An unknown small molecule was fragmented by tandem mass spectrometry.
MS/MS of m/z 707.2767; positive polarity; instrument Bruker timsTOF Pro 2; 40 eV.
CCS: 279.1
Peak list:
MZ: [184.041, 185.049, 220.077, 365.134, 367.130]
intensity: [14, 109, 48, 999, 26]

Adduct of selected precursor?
[2M+Na]+
Exact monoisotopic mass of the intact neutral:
342.1436
Q: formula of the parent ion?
C32H52N4NaO4S4+
Deduce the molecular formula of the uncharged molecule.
C16H26N2O2S2
double_bond_equivalents:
5
Does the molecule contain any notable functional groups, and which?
amide; thiazole
Output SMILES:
CC(C)CNC(=O)CS(=O)Cc1csc(C2CCCCC2)n1
State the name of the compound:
2-[(2-cyclohexyl-1,3-thiazol-4-yl)methanesulfinyl]-N-(2-methylpropyl)acetamide
